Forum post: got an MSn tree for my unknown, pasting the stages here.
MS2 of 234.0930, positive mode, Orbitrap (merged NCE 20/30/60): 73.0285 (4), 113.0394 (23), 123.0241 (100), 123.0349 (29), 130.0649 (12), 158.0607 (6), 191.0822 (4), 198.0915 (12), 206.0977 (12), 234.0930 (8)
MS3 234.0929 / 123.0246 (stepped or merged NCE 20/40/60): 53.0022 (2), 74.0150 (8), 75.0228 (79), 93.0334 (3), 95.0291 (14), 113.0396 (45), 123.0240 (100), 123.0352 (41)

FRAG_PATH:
C13H13FNO2+, minus C6H9NO gives C7H4FO+
ADDUCT: [M+H-H2O]+
FORMULA: C13H14FNO3
SMILES: O=C(O)C1CCCN(C(=O)c2ccc(F)cc2)C1
